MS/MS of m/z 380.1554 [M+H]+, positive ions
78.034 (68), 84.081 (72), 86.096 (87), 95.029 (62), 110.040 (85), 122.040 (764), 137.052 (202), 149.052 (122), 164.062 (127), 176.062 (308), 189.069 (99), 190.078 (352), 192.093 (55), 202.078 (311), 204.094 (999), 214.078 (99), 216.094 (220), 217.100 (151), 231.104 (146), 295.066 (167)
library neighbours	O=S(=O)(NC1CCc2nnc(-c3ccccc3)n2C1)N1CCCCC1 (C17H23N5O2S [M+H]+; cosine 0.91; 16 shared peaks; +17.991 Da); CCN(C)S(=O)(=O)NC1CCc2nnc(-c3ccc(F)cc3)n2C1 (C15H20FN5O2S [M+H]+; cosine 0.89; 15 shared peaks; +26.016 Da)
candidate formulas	C17H22FN5O2S (+0.8 ppm), C12H23ClFN9S (+3.0 ppm), C22H19F2N3O (-3.9 ppm), C14H28F3NO3S2 (+4.9 ppm); 94 CHNOPSFCl formulas within 10 ppm
formula	C17H22FN5O2S
precursor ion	C17H23FN5O2S+
fragments	295.066 C12H12FN4O2S+; 231.104 C12H12FN4+; 217.100 C9H17N2O2S+; 216.094 C12H11FN3+; 204.094 C11H11FN3+; 202.078 C11H9FN3+; 190.078 C10H9FN3+; 176.062 C9H7FN3+
groups	sulfonamide; benzene ring; piperidine; aryl fluoride
smiles	O=S(=O)(NC1CCc2nnc(-c3ccc(F)cc3)n2C1)N1CCCCC1
instrument	Bruker timsTOF Pro 2
collision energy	60 eV
ccs	185.9
